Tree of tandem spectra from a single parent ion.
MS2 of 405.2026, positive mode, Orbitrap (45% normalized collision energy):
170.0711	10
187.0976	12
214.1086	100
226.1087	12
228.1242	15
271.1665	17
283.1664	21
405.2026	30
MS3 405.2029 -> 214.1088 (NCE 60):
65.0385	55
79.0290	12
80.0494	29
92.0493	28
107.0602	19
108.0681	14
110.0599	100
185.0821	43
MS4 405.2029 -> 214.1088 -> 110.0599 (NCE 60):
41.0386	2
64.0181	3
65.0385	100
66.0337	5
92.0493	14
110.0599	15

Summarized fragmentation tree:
C22H25N6O2+ -(C11H13NO2)-> C11H12N5+
{"adduct": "[M+H]+", "formula": "C22H24N6O2", "smiles": "Cc1ccnc(Nc2ccc(N3CCN(C(=O)COc4ccccc4)CC3)nn2)c1"}
